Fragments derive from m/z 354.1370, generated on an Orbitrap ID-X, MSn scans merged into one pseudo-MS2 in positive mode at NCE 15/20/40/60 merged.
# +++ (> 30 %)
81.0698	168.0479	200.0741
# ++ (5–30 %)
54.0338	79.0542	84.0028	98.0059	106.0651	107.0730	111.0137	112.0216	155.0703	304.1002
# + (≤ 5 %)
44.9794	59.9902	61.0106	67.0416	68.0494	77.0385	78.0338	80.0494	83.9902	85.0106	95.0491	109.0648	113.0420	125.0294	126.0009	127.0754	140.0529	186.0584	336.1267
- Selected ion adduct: [M+H]+
- Which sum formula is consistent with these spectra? C17H23NO5S
- Superclass/class: Thiophenes / Thiophene carboxylic acids and derivatives
- Which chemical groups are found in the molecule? carboxylic acid, ester, amide, methoxy, thiophene
- Deduced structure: CCCc1cc(C(=O)OC)c(NC(=O)C2CCCCC2C(=O)O)s1
- Common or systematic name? 2-({[3-(methoxycarbonyl)-5-propylthien-2-yl]amino}carbonyl)cyclohexanecarboxylic acid
